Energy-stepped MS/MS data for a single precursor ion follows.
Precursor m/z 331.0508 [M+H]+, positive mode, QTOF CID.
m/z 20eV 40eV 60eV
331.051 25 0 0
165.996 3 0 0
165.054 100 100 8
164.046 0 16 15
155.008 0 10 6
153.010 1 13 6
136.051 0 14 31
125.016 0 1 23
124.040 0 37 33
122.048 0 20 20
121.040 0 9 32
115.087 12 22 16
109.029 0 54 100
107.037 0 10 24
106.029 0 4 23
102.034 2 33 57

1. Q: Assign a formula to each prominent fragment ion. 164.046 C7H6N3O2+, 153.010 C6H5N2OS+, 136.051 C6H6N3O+, 122.048 C6H6N2O+, 121.040 C6H5N2O+, 102.034 C7H4N+
2. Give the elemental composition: C14H10N4O4S
3. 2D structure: Cc1occc1-c1nnc(NS(=O)(=O)c2cccc(C#N)c2)o1
